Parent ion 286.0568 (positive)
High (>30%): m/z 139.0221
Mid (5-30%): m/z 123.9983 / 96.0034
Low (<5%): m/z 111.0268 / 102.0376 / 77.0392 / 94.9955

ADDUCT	[M+H]+
NEUTRAL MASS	285.0493
FORMULA	C12H15NO3S2
PRECURSOR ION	C12H16NO3S2+
FRAGMENTS	139.0221 C7H7OS+, 123.9983 C6H4OS+, 96.0034 C5H4S+
RDBE	6
SMILES	CCc1ccc(C(=O)NC2(C(=O)O)CCSC2)s1
INSTRUMENT	Bruker timsTOF Pro 2
COLLISION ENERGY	20/40/60 eV combined
CCS	160.7
